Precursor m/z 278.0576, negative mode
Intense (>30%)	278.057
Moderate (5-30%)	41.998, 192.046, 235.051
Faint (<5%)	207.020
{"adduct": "[M-H]-", "neutral_mass": "279.0655", "candidate_formulas": "C10H12F3N3OS (-1.6 ppm), C12H10FN3O4 (-2.4 ppm), C13H11F2N3S (+2.5 ppm), C14H14ClNO3 (-4.8 ppm); 17 CHNOPSFCl formulas within 5 ppm", "formula": "C12H10FN3O4", "precursor_ion": "C12H9FN3O4-", "fragments": "235.051 C11H8FN2O3-; 192.046 C10H7FNO2-; 41.998 CNO-", "class": "Organoheterocyclic compounds > Azolidines > Imidazolidines", "name": "Fidarestat", "smiles": "NC(=O)C1CC2(NC(=O)NC2=O)c2cc(F)ccc2O1", "instrument": "Orbitrap ID-X", "collision_energy": "20% (normalized)"}
